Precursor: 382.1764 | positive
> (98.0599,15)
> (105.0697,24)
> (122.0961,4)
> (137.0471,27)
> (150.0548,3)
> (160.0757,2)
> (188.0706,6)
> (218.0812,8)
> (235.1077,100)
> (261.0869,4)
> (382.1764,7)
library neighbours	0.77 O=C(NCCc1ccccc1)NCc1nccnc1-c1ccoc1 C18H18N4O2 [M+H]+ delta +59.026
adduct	[M+H]+
candidate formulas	C21H23N3O4 (+0.7 ppm), C13H24F5N3O4 (+1.1 ppm), C16H26F3N3O2S (-1.7 ppm); 40 CHNOPSFCl formulas within 5 ppm
formula	C21H23N3O4
fragments	235.1077 C12H15N2O3+; 218.0812 C12H12NO3+; 137.0471 C7H7NO2+; 105.0697 C8H9+; 98.0599 C5H8NO+
smiles	O=C(NCCc1ccccc1)NCC1CC(=O)N(c2ccc3c(c2)OCO3)C1
instrument	Orbitrap ID-X
collision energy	NCE 15/20/30/60 merged
